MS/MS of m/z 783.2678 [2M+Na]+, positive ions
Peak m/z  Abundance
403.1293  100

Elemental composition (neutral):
C19H17FN6O2
Instrument:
Bruker timsTOF Pro 2
CE:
stepped 20/40/60 eV
Collision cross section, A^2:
263.1
